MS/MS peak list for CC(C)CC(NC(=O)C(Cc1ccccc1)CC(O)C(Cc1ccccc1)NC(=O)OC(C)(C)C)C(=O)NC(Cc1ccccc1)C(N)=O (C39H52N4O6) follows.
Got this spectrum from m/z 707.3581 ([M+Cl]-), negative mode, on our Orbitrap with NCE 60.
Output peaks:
71.0247	147	C2H3N2O-
91.0550	234	C7H7-
110.0358	95
112.0766	74	C6H10NO-
114.0922	89	C6H12NO-
127.0875	79	C6H11N2O-
129.1032	999	C6H13N2O-
139.0876	163	C7H11N2O-
146.0611	577	C9H8NO-
147.0817	71	C10H11O-
148.0770	75	C9H10NO-
151.0877	171	C8H11N2O-
155.0825	540	C7H11N2O2-
165.1034	342	C9H13N2O-
167.1065	255
198.0798	199
241.1347	354	C15H17N2O-
258.1613	233	C15H20N3O-
276.1394	106	C19H18NO-
297.1611	190
